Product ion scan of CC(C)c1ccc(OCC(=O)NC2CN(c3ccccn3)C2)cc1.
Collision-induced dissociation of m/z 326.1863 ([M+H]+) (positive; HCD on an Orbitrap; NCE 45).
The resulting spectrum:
peaks <- data.frame(peak_mz = c(94.0520, 95.0601, 107.0599, 119.0601, 131.0599, 132.0677, 133.0756, 148.0867, 149.0945, 150.1021, 173.0947, 176.0818, 190.0975, 326.1863),
  intensity = c(3, 3, 15, 9, 13, 28, 100, 5, 3, 2, 3, 7, 2, 3))
